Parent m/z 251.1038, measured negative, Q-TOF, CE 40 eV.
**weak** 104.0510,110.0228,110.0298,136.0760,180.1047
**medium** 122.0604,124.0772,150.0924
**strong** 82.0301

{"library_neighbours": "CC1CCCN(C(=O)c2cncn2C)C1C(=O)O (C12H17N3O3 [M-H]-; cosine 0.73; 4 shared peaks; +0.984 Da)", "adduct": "[M-H]-", "formula": "C12H16N2O4", "precursor_ion": "C12H15N2O4-", "smiles": "Cc1ncoc1C(=O)N1CCCC(C)C1C(=O)O", "name": "3-methyl-1-(4-methyl-1,3-oxazole-5-carbonyl)piperidine-2-carboxylic acid"}
